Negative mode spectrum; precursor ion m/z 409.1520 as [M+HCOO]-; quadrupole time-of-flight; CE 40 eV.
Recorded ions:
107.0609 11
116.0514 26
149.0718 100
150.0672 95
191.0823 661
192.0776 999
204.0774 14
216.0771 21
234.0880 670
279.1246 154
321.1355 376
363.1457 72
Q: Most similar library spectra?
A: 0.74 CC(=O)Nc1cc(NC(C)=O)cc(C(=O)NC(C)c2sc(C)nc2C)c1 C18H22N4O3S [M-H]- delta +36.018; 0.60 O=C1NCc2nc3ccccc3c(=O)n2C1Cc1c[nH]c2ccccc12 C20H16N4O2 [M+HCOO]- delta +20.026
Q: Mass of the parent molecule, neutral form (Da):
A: 364.1535
Q: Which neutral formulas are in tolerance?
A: C20H20N4O3 (+0.7 ppm), C18H22F2N4S (+1.3 ppm), C14H22F2N4O5 (-5.6 ppm); 81 CHNOPSFCl formulas within 10 ppm
Q: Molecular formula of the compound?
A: C20H20N4O3
Q: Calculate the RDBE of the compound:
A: 13
Q: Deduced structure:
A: CC(=O)Nc1cc(NC(C)=O)cc(C(=O)NCc2cc3ccccc3[nH]2)c1
